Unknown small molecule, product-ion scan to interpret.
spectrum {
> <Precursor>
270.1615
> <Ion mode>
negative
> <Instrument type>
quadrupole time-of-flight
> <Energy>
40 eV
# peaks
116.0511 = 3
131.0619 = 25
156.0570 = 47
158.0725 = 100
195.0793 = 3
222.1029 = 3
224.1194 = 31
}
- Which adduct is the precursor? [M-H]-
- Assign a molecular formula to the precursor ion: C16H20N3O-
- Major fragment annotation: 224.1194 C14H14N3-; 222.1029 C14H12N3-; 158.0725 C9H8N3-; 156.0570 C9H6N3-; 131.0619 C8H7N2-
- Best-fit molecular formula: C16H21N3O
- Present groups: benzene ring; pyrimidine
- SMILES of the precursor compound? Cc1ccc2ncnc(NC3CCCC3OCC)c2c1
